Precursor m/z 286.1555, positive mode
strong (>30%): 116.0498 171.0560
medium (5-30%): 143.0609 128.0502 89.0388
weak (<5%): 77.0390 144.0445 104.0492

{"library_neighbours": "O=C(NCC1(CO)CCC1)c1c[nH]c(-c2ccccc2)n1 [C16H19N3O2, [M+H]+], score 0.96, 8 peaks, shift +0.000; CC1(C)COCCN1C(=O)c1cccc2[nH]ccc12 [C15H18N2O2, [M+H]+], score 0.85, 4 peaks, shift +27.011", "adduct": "[M+H]+", "candidate_formulas": "C16H19N3O2 (+1.7 ppm), C13H20FN3O3 (-2.3 ppm), C14H24NO3P (-4.1 ppm), C15H24ClNO2 (-4.7 ppm), C9H24FN5S2 (+8.8 ppm); 20 CHNOPSFCl formulas within 10 ppm", "formula": "C16H19N3O2", "groups": "amide, benzene ring, imidazole", "smiles": "CC1(CNC(=O)c2c[nH]c(-c3ccccc3)n2)CCCO1", "instrument": "Bruker timsTOF Pro 2", "collision_energy": "60 eV", "ccs": "170.9"}
